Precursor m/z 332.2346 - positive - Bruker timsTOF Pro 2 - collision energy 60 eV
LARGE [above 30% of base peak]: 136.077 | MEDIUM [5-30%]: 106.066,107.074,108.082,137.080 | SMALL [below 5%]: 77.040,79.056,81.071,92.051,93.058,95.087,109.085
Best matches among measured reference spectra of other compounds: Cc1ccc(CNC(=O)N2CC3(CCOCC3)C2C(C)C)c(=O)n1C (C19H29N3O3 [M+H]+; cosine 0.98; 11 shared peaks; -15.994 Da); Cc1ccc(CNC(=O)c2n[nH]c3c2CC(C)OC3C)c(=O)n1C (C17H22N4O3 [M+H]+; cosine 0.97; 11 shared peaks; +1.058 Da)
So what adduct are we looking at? [M+H]+
Write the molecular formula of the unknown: C19H29N3O2
MS2 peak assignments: 136.077 C8H10NO+, 108.082 C7H10N+, 107.074 C7H9N+, 106.066 C7H8N+, 93.058 C6H7N+
Functional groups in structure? urea; pyridine
SMILES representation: N(Cc1ccc(C)n(C)c1=O)C(=O)NC1CCCCC12CCCC2
